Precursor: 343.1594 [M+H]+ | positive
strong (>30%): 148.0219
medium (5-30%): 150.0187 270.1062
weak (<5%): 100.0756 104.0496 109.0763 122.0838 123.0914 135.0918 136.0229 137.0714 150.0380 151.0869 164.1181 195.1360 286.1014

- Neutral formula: C18H22N4OS
- DBE: 10
- Which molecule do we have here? 2-{[3,5-dimethyl-4-(4-methylmorpholin-3-yl)-1H-pyrazol-1-yl]methyl}-1,3-benzothiazole
- Inferred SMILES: Cc1nn(Cc2nc3ccccc3s2)c(C)c1C1COCCN1C
- Instrument: Bruker timsTOF Pro 2
- Collision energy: 40 eV
- Collision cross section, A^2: 173.4
